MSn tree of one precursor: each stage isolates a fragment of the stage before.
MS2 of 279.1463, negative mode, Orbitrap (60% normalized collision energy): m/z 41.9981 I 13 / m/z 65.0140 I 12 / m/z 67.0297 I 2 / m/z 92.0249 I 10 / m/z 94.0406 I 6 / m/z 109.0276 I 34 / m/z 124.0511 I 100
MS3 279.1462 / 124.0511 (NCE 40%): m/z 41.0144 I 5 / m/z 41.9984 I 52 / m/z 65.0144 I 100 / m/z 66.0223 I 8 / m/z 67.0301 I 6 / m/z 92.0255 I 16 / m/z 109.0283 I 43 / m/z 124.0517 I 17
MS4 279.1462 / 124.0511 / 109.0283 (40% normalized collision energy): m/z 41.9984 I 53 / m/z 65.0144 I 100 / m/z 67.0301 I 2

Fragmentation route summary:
C13H19N4O3-, minus C8H13NO2 gives C5H6N3O-, minus CH3 gives C4H3N3O-
Name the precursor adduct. [M-H]-
What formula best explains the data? C13H20N4O3
Can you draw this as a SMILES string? c1cc(NC(=O)NC2CCOC(C)(C)C2)nc(OC)n1
